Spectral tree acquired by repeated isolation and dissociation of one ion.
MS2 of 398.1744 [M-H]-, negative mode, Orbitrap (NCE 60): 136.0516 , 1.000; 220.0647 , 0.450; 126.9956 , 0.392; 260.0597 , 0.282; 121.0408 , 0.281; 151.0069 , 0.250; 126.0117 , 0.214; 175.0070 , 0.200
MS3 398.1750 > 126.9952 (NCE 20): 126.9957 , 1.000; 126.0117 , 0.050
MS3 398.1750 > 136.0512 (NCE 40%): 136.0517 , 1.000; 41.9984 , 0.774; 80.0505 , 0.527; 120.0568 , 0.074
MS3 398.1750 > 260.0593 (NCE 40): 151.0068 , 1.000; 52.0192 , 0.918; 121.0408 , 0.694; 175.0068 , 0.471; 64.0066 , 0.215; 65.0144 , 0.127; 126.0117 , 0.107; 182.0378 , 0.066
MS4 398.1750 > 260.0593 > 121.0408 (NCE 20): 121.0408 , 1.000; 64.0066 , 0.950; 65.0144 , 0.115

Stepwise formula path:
C21H25ClN5O- -(C15H19ClN2)-> C6H6N3O-
C21H25ClN5O- -(C8H14N2)-> C13H11ClN3O- -(C7H6ClN)-> C6H5N2O-
formula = C21H26ClN5O
smiles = Cc1nn(-c2ccc(Cl)cc2)c(NC(=O)C(C)Cc2c(C)nn(C)c2C)c1C
name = N-[1-(4-chlorophenyl)-3,4-dimethyl-1H-pyrazol-5-yl]-2-methyl-3-(1,3,5-trimethyl-1H-pyrazol-4-yl)propanamide
